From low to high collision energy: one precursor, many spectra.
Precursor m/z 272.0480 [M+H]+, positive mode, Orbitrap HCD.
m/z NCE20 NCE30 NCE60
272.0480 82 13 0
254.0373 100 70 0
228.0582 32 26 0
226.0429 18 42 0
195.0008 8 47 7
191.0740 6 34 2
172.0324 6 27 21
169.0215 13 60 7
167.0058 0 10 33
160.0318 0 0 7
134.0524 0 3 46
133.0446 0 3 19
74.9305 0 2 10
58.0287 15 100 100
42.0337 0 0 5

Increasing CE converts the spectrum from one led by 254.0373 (C12H10ClFNO2+) to one led by 58.0287 (C2H4NO+).
MS2 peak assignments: 254.0373 C12H10ClFNO2+; 228.0582 C11H12ClFNO+; 226.0429 C11H10ClFNO+; 195.0008 C10H5ClFO+; 191.0740 C11H10FNO+; 172.0324 C8H8ClFN+; 169.0215 C9H7ClF+; 167.0058 C9H5ClF+. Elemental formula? C12H11ClFNO3. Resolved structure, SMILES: CN1C(=O)CC(C(=O)O)C1c1ccc(Cl)c(F)c1.
